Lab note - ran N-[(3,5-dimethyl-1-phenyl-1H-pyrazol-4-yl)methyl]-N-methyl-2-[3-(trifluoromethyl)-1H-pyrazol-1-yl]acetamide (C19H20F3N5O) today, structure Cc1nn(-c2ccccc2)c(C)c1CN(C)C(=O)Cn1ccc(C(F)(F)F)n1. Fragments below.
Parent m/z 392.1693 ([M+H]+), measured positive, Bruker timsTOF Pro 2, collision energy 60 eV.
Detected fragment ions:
abundant (above 30% of base peak): 143.073,144.081,185.108 [C12H13N2+]. less abundant (5-30%): 77.039,103.055,115.055,117.070,118.066,127.055,128.051,130.066,133.076,149.033 [C5H4F3N2+],167.073,168.080 [C12H10N+],169.077,170.084. low abundance (below 5%): 91.055,117.058,142.068.
Ion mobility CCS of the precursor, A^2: 181.2
